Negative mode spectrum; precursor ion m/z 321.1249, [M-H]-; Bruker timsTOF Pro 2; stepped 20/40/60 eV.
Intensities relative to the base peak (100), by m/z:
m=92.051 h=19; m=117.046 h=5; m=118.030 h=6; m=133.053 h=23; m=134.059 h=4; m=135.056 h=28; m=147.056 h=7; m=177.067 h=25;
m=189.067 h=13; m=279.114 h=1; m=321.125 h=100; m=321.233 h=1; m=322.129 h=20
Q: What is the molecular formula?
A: C19H18N2O3
Q: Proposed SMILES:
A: CC(=O)Nc1ccc(C(=O)NCCc2cc3ccccc3o2)cc1
